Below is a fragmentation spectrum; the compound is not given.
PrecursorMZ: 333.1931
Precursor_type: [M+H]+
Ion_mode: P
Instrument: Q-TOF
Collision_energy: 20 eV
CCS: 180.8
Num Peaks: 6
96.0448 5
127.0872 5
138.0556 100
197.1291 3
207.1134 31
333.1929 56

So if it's [M+H]+, the molecule itself is 333.1931 - 1.0073 = 332.1858 Da.
With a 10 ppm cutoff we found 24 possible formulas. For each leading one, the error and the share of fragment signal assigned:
C14H25FN4O4 -0.5 ppm, 100%
C10H24N10OS +0.9 ppm, 100%
C17H24N4O3 +3.0 ppm, 100%
C12H25ClN8O +5.5 ppm, 100%
Fragment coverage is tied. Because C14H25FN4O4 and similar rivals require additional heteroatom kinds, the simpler C17H24N4O3 is chosen (+3.0 ppm; RDBE 8).
Interpreting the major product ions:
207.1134 C11H15N2O2+, loss of C6H10N2O
138.0556 C7H8NO2+, loss of C10H17N3O
127.0872 C6H11N2O+, loss of C11H14N2O2
96.0448 C5H6NO+, loss of C12H19N3O2
Substructure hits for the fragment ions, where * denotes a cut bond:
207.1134 *C1CCCN1C(=O)c1c(CC)noc1C
138.0556 *C(=O)c1c(CC)noc1C
127.0872 *c1c(C)nn(C)c1OC
Verdict: CCc1noc(C)c1C(=O)N1CCCC1c1c(C)nn(C)c1OC (formula C17H24N4O3).
